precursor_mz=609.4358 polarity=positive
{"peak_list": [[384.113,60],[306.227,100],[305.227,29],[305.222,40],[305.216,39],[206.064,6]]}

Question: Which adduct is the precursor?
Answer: [2M+H]+
Question: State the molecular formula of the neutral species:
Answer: C18H28N2O2
Question: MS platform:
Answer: Bruker timsTOF Pro 2
Question: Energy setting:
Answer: 20 eV
Question: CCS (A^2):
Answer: 247.2
